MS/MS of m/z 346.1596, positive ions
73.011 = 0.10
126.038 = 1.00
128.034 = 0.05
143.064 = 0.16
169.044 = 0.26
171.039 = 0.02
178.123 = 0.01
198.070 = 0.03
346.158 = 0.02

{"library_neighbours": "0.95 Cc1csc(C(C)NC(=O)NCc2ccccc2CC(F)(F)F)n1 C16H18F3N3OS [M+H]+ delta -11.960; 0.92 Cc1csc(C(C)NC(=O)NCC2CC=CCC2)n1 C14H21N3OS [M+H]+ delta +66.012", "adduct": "[M+H]+", "formula": "C18H23N3O2S", "fragments": "198.070 C8H12N3OS+, 169.044 C7H9N2OS+, 143.064 C6H11N2S+, 126.038 C6H8NS+", "groups": "urea; benzene ring; thiazole", "smiles": "Cc1cnc(C(C)NC(=O)NCC2CCOC2c2ccccc2)s1", "name": "1-[1-(5-methyl-1,3-thiazol-2-yl)ethyl]-3-[(2-phenyloxolan-3-yl)methyl]urea", "instrument": "Bruker timsTOF Pro 2", "collision_energy": "20/40/60 eV combined", "ccs": "180.3"}
